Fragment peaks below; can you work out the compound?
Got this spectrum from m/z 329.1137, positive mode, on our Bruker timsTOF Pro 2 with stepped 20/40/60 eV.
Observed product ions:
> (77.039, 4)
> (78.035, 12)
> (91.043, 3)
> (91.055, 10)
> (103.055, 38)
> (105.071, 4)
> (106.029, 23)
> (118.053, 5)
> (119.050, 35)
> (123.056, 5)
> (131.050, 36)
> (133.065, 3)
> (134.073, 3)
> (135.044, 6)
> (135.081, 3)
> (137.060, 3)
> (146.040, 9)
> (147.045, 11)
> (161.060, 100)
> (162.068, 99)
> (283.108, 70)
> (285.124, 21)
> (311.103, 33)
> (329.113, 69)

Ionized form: [M+H]+
Neutral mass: 328.1059
Which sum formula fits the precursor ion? C17H17N2O5+
Key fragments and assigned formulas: 311.103 C17H15N2O4+; 283.108 C16H15N2O3+; 162.068 C10H10O2+; 161.060 C10H9O2+; 131.050 C9H7O+; 119.050 C8H7O+; 106.029 C6H4NO+; 103.055 C8H7+
Assignment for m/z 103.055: C8H7+
What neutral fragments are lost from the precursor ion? H2O (water) to 311.103; CH2O2 (formic acid (or H2O + CO)) to 283.108
Diagnostic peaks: 91.055 = benzyl/tropylium
Give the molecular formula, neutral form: C17H16N2O5
In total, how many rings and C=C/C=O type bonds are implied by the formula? 11
Functional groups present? carboxylic acid; amide; methoxy; benzene ring; pyridine
Best-matching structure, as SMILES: COc1cccc2c1OCC(NC(=O)c1ccc(C(=O)O)nc1)C2
Compound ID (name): 5-[(8-methoxy-3,4-dihydro-2H-1-benzopyran-3-yl)carbamoyl]pyridine-2-carboxylic acid
